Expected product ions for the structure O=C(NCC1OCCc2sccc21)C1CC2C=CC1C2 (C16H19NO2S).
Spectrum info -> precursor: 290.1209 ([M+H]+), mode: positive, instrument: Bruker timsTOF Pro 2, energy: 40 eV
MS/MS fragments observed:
m/z  Relative
72.045  0.16
77.039  0.08
79.054  0.07
91.054  0.21
93.070  0.33
97.011  0.18
111.026  0.09
121.065  0.05
123.027  0.07
125.042  1.00
135.027  0.56
137.026  0.05
152.053  0.20
153.037  0.34
170.064  0.05
CCS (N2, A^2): 162.5
